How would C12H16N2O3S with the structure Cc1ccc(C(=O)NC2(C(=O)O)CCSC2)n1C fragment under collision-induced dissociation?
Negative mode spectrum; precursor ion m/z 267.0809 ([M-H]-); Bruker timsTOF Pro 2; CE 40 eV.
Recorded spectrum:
94.067	100
121.053	5
136.077	46
177.104	80
CCS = 166.9
